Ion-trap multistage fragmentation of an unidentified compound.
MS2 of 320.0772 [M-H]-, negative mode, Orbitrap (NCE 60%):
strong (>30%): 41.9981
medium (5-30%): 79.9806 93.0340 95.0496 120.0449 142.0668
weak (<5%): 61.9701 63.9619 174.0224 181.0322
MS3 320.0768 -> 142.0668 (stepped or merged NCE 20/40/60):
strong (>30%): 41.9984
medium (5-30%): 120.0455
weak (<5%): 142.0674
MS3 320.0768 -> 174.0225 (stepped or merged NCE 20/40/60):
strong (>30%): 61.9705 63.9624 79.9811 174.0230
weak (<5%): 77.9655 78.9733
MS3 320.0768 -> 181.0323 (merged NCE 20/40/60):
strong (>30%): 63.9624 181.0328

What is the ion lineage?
C13H16F2NO4S- -(C7H8F2O)-> C6H8NO3S-
- Elemental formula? C13H17F2NO4S
- Output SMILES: Cc1cc(S(=O)(=O)NC(=O)C2CCCC(F)(F)C2)c(C)o1
